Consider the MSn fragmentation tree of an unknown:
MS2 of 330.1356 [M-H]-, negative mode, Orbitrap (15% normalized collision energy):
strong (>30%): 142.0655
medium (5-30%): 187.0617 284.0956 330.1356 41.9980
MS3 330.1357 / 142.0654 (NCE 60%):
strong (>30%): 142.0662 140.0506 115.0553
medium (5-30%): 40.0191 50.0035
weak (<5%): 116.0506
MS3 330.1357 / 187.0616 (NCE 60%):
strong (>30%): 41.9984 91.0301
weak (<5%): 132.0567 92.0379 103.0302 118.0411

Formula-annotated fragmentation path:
C19H16N5O-, minus C9H8N4O gives C10H8N-
C19H16N5O-, minus C10H9N gives C9H7N4O-
Question: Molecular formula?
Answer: C19H17N5O
Question: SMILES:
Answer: O=C(NCCc1nnc2ccccn12)Nc1cccc2ccccc12
